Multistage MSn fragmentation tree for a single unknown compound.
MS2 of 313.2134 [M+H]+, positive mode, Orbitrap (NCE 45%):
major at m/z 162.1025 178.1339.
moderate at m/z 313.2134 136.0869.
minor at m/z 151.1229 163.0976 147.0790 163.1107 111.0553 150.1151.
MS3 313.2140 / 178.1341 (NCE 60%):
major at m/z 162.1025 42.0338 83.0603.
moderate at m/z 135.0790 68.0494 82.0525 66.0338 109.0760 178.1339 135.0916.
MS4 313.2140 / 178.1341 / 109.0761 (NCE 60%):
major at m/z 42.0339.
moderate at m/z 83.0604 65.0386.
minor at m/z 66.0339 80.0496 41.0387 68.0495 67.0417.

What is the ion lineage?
C17H25N6+, minus C7H9N3 gives C10H16N3+
FORMULA: C17H24N6
SMILES: c1(C)cc(N2CCN(c3ncc(C)cn3)CC2)nc(C(C)C)n1
